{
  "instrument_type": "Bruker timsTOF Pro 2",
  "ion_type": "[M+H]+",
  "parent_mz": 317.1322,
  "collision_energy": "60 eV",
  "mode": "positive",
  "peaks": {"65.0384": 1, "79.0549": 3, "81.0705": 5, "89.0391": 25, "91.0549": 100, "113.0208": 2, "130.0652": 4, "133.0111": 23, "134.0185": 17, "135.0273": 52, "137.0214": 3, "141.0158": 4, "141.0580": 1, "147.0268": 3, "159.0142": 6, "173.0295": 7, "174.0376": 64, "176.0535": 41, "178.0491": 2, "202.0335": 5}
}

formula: C17H20N2O2S
groups: amide, benzene ring, thiazole
smiles: n1c(-c2cccc(C(=O)NC3(C)CCOCC3)c2)csc1C
